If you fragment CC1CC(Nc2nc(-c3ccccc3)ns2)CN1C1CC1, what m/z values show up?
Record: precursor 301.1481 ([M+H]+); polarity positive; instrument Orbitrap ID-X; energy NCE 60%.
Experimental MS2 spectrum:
s [over 30%]: [182.0835	209.0945	124.1116	82.0647]
m [5 to 30%]: [144.0451	208.0866	93.0569	55.0540	68.0491	79.0538	56.0492	99.0007]
